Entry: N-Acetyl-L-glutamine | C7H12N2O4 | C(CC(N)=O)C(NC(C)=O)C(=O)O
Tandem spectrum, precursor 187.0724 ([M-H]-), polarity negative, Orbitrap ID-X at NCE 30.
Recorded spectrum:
[58.0293,100]
[125.0713,78]
[127.0506,65]
[145.0610,52]
[41.9981,19]
[128.0346,16]
[101.0714,14]
[109.0401,7]
